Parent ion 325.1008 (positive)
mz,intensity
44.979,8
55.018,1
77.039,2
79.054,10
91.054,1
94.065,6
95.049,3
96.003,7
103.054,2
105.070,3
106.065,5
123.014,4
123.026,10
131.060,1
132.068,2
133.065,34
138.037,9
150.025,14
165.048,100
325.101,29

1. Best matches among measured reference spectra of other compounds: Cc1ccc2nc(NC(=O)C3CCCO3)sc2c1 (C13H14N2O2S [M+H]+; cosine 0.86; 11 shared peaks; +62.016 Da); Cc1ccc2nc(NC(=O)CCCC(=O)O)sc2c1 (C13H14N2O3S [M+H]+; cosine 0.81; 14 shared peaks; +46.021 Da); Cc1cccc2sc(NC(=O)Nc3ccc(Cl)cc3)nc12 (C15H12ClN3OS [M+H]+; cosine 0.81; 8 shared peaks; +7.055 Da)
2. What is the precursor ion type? [M+H]+
3. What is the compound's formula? C18H16N2O2S
4. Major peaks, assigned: 165.048 C8H9N2S+, 150.025 C7H6N2S+, 133.065 C9H9O+
5. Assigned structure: Cc1ccc2nc(NC(=O)Cc3ccc4c(c3)CCO4)sc2c1
6. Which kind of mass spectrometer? Orbitrap ID-X, MSn scans merged into one pseudo-MS2
7. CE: NCE 20/30/40/60 merged
